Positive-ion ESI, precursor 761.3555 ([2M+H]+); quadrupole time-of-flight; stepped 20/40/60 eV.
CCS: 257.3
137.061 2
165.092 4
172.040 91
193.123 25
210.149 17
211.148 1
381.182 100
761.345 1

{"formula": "C22H24N2O4", "fragments": "381.182 C22H25N2O4+; 193.123 C12H17O2+; 172.040 C10H6NO2+", "groups": "amide, benzene ring, pyridine", "smiles": "CCOc1ccc(CCNC(=O)c2c[nH]c(=O)c3ccccc23)cc1OCC", "name": "N-[2-(3,4-diethoxyphenyl)ethyl]-1-oxo-1,2-dihydroisoquinoline-4-carboxamide"}
